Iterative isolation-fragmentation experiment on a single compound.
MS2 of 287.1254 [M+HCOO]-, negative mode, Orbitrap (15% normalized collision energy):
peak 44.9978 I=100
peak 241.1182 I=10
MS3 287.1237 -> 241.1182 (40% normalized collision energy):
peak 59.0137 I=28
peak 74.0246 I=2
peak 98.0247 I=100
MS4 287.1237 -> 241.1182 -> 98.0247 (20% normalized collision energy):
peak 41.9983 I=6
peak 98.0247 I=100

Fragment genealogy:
C12H19N2O6- -(CH2O2)-> C11H17N2O4- -(C7H13NO2)-> C4H4NO2-
What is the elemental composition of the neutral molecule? C11H18N2O4. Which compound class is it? Carboxylic acids and derivatives / Carboxylic acid derivatives. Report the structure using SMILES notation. CC(=O)N(O)CCCCCN1C(=O)CCC1=O. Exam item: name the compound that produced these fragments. UNII-73HDP58ZFK.
